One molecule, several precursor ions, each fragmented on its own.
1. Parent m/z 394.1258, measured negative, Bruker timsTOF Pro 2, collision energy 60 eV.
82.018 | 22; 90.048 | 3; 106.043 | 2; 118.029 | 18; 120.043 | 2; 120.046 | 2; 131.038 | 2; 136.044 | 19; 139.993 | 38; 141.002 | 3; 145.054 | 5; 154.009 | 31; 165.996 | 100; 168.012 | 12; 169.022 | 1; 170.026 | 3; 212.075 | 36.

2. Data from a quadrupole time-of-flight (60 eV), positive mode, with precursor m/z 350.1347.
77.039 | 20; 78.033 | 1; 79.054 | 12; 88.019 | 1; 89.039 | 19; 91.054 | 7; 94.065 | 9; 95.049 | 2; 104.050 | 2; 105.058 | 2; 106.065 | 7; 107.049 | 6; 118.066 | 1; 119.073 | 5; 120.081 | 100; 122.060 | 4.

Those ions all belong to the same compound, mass 349.1276 from 394.1258 as [M+HCOO]-, 349.1274 from 350.1347 as [M+H]+.
Composition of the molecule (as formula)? C14H21F2N3O3S. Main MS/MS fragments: from the [M+H]+ precursor, 106.065 C7H8N+, 91.054 C7H7+, 89.039 C7H5+, 79.054 C6H7+, 77.039 C6H5+. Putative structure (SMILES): O=S(=O)(c1ccc(CNC(=O)NCC(F)F)cc1)N(C)C(C)C.
